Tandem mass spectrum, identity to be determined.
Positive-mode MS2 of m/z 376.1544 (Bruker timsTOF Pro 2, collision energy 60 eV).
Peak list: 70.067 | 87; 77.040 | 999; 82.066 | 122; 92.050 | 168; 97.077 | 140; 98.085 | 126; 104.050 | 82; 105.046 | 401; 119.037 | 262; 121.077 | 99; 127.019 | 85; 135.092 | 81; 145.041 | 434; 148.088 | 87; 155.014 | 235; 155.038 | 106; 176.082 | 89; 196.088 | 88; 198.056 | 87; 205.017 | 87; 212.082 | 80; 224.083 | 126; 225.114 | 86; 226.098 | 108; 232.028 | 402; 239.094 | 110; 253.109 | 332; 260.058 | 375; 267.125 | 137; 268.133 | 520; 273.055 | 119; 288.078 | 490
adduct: [M+H]+
formula: C18H22ClN5O2
smiles: CN(C)C(=O)CN1CCN(c2cnn(-c3ccccc3)c(=O)c2Cl)CC1
